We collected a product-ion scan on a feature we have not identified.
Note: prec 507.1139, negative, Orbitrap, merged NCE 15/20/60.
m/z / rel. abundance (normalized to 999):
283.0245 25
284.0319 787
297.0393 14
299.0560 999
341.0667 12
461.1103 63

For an [M+HCOO]- ion, the uncharged species has mass 507.1139 - 44.9982 = 462.1157 Da.
Even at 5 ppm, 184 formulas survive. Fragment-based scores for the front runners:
C20H18N10S2 -0.1 ppm, 100%
C27H15F5N2 +0.3 ppm, 100%
C22H21F3N4S2 -0.6 ppm, 100%
C16H15FN10O6 -0.7 ppm, 100%
C22H22O11 -1.1 ppm, 100%
Result: C22H22O11 (-1.1 ppm, RDBE 12). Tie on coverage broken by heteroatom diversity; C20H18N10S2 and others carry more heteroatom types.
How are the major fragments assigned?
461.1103 C22H21O11-, loss of formic acid from the adduct (CH2O2)
299.0560 C16H11O6-, loss of C7H12O7
284.0319 C15H8O6-, loss of C8H15O7
Product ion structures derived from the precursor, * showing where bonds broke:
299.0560 *Oc1cc(O)c2c(=O)cc(-c3ccc(OC)c(O)c3)oc2c1
284.0319 *Oc1cc(O)c2c(=O)cc(-c3ccc(O*)c(O)c3)oc2c1
Match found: C22H22O11 / C1(CO)OC(Oc2cc(O)c3c(=O)cc(-c4ccc(OC)c(O)c4)oc3c2)C(O)C(O)C1O
Origin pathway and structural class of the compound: Shikimates and Phenylpropanoids; Flavonoids
Detected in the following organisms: Ferulopsis hystrix, Galium verum, Galium mollugo and 1 more
